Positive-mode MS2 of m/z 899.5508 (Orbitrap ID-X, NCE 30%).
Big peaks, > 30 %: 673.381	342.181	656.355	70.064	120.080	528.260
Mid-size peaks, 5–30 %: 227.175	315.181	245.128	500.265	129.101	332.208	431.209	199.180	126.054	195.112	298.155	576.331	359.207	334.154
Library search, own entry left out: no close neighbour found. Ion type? [M+H]+. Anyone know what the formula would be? C48H70N10O7. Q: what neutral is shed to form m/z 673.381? C12H22N2O2. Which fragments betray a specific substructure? 70.064 = pyrrolinium (proline/pyrrolidine immonium). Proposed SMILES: CCC(C)C(NC(=O)C(N)CC(C)C)C(=O)N1CCCC1C(=O)N1CCCC1C(=O)NC(Cc1ccccc1)C(=O)NC(Cc1c[nH]c2ccccc12)C(=O)NC(CCCCN)C(N)=O.
